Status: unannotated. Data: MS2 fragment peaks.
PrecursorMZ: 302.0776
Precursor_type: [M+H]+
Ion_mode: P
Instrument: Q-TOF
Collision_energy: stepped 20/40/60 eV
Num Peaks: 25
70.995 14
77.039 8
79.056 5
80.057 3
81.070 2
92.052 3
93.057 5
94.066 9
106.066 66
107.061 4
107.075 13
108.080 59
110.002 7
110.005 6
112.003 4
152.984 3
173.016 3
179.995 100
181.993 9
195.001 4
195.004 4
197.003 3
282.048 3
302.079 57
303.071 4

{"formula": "C15H15N3S2", "smiles": "Cc1ccc(CNCc2csc(-c3cccs3)n2)cn1"}
